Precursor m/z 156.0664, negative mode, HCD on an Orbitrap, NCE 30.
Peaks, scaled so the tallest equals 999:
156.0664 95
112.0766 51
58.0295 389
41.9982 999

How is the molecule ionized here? [M-H]-. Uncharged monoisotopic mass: 157.0739. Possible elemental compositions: C7H11NO3 (-1.4 ppm). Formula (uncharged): C7H11NO3. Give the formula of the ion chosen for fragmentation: C7H10NO3-. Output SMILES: O=C(O)CC1CCCC(=O)N1.
